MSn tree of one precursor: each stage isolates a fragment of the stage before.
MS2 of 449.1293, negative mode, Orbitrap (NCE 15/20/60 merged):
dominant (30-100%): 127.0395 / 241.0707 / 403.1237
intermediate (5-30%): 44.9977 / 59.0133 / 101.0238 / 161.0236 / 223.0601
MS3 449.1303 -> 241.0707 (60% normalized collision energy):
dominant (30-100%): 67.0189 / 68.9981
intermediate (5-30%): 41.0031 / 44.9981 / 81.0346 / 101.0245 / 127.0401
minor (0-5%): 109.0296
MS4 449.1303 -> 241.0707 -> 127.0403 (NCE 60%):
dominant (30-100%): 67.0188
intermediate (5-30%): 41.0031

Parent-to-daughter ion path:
C18H25O13- -(C7H12O7)-> C11H13O6- -(C5H6O3)-> C6H7O3-
{"adduct": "[M+HCOO]-", "formula": "C17H24O11", "class": "Lipids and lipid-like molecules > Prenol lipids > Terpene glycosides", "smiles": "COC(=O)C1=COC(OC2OC(CO)C(O)C(O)C2O)C2C1C=CC2(O)CO", "name": "Gardenoside"}
